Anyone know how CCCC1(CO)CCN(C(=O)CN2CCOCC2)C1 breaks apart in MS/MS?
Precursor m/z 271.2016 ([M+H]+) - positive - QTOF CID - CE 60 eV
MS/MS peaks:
strong (>30%): 100.0758
medium (5-30%): 70.0657 72.0813
CCS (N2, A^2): 167.9
